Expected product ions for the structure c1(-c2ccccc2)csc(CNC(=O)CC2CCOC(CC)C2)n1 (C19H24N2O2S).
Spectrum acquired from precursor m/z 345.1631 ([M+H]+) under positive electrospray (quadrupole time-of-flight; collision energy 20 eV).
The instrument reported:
m/z       I(rel)    assignment
155.1073  15        C9H15O2+
174.0379  58        C10H8NS+
191.0646  100       C10H11N2S+
206.0756  8
327.1528  54        C19H23N2OS+
345.1635  86        C19H25N2O2S+
CCS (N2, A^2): 184.2
